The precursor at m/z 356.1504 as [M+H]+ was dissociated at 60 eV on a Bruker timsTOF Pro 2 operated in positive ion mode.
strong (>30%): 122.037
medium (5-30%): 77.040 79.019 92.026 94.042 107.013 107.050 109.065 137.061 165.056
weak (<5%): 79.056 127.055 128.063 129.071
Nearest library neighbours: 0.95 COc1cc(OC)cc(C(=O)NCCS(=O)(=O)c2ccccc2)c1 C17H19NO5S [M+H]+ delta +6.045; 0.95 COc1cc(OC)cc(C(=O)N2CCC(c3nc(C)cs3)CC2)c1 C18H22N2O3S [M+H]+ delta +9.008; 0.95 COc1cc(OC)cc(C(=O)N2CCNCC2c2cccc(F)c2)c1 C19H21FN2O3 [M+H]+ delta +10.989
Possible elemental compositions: C14H27Cl2N3O3 (+0.5 ppm), C11H23F2N7S2 (+1.9 ppm), C20H21NO5 (+3.2 ppm), C18H23F2NO2S (+3.8 ppm), C13H24ClF2N5S (+6.3 ppm); 60 CHNOPSFCl formulas within 10 ppm
MolecularFormula: C20H21NO5
What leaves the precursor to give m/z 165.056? C11H13NO2
Any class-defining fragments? 77.040 = phenyl
What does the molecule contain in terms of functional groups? carboxylic acid; amide; methoxy; benzene ring; pyrrolidine
Resolved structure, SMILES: COc1cc(OC)cc(C(=O)N2CC(C(=O)O)C(c3ccccc3)C2)c1
